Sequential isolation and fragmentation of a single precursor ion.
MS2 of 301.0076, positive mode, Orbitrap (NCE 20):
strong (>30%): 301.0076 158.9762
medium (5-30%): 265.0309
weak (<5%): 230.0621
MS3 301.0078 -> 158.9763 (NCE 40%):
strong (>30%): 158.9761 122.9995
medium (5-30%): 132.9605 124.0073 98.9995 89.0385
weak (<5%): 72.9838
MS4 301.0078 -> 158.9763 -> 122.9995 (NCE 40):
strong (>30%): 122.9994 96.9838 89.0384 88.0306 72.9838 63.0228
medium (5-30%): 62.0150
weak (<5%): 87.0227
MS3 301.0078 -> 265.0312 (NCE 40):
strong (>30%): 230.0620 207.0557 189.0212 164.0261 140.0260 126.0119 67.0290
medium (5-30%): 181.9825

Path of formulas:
C11H11Cl2N4S+ -(C4H6N4S)-> C7H5Cl2+ -(ClH)-> C7H4Cl+
C11H11Cl2N4S+ -(ClH)-> C11H10ClN4S+
Adduct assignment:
[M+H]+
Which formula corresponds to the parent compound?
C11H10Cl2N4S
Enter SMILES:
Nc1cc(N)nc(SCc2ccc(Cl)c(Cl)c2)n1
